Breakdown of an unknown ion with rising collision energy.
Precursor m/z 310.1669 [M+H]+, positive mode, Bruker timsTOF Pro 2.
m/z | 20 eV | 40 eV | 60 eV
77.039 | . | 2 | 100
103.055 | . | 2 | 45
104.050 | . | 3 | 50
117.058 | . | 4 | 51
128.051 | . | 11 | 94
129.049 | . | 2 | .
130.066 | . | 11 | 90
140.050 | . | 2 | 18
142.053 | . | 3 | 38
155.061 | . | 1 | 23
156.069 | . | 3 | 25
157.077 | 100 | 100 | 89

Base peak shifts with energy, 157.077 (C10H9N2+) first, then 77.039 (C6H5+) at the top of the ramp.
1. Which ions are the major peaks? 157.077 C10H9N2+; 156.069 C10H8N2+; 155.061 C10H7N2+; 142.053 C9H6N2+; 140.050 C10H6N+; 128.051 C9H6N+; 104.050 C7H6N+; 77.039 C6H5+
2. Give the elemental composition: C17H19N5O
3. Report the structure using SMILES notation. OC1CC(NCc2cnn(-c3ccccc3)c2)C1n1cccn1
